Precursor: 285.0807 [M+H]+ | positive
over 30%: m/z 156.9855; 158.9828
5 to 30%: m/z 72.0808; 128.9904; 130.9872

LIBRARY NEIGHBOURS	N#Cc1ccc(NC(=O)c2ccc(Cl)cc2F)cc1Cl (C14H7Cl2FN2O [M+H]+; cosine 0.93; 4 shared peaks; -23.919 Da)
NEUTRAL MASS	284.0728
CANDIDATE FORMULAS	C13H14ClFN2O2 (+2.3 ppm), C8H15Cl2FN6 (+5.3 ppm), C13H16O5S (+5.6 ppm); 39 CHNOPSFCl formulas within 10 ppm
FORMULA	C13H14ClFN2O2
RDBE	7
GROUPS	amide, lactam, benzene ring, piperazine, aryl fluoride, aryl chloride
SMILES	CC1(C)CNC(=O)CN1C(=O)c1ccc(F)c(Cl)c1
INSTRUMENT	Bruker timsTOF Pro 2
COLLISION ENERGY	40 eV
CCS	163.0
